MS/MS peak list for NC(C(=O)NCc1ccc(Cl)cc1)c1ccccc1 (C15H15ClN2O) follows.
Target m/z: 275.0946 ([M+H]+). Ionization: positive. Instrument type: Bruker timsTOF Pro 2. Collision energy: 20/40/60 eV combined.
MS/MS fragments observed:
230.0734 31 C14H13ClN+
201.0471 23
166.0773 18
165.0699 18
140.0266 24 C7H7ClN+
125.0155 100 C7H6Cl+
106.0653 40 C7H8N+
Collision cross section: 169.4
